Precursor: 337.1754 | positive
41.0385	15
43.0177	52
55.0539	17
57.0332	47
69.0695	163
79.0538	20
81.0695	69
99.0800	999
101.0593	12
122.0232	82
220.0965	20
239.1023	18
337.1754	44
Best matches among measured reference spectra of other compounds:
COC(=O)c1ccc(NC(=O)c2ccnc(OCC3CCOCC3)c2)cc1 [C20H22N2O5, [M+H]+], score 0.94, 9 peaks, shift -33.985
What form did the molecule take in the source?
[M+H]+
Molecule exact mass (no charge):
336.1685
What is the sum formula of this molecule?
C17H24N2O5
Structural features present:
ester; amide; methoxy; pyridine
In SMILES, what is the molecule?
COC(=O)CCCNC(=O)c1ccc(OCC2CCOCC2)nc1
Which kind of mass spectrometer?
Orbitrap ID-X
CE:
NCE 15/20/60 merged
